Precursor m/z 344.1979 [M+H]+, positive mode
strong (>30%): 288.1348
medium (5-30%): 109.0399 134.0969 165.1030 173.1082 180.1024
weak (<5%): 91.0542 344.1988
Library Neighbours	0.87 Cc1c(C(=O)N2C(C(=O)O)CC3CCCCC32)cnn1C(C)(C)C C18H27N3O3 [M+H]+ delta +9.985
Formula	C19H25N3O3
Fragments	288.1348 C15H18N3O3+; 165.1030 C9H13N2O+; 109.0399 C5H5N2O+
Neutral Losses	C4H8 (butene) to 288.1348
Diagnostic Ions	91.0542 = benzyl/tropylium
Smiles	Cc1c(C(=O)N(Cc2ccccc2)C(C)C(=O)O)cnn1C(C)(C)C
Instrument	Bruker timsTOF Pro 2
Collision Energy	20 eV
Ccs	181.1
